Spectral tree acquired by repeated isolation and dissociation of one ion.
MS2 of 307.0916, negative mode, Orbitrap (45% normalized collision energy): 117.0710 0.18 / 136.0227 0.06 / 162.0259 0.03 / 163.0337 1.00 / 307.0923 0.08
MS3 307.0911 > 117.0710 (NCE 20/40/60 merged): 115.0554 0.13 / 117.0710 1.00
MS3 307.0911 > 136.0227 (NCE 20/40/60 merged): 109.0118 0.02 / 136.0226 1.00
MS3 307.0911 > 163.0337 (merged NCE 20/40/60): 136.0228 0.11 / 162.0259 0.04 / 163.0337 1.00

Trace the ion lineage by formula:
C18H15N2OS- -(C9H6N2OS)-> C9H9-
C18H15N2OS- -(C11H9NO)-> C7H6NS-
C18H15N2OS- -(C10H8O)-> C8H7N2S-
Which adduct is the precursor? [M-H]-. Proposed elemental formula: C18H16N2OS. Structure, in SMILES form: Cc1ccc2nc(NC(=O)C3CC3c3ccccc3)sc2c1.
